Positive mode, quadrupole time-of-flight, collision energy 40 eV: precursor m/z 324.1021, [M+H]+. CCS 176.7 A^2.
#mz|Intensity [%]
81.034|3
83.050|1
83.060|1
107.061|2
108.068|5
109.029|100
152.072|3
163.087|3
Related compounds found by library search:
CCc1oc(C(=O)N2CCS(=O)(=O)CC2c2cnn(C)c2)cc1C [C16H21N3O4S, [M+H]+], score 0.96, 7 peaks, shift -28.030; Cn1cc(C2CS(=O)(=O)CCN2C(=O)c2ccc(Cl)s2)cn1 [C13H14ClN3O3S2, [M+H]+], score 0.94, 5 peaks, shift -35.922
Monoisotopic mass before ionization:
323.0940
Which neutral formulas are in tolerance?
C8H16F3N3O7 (+2.4 ppm), C14H17N3O4S (+2.6 ppm), C9H15ClF5N5 (+3.7 ppm), C15H18NO5P (+7.9 ppm); 64 CHNOPSFCl formulas within 10 ppm
What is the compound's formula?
C14H17N3O4S
Parent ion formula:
C14H18N3O4S+
Connectivity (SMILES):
Cc1ccoc1C(=O)N1CCS(=O)(=O)CC1c1cnn(C)c1
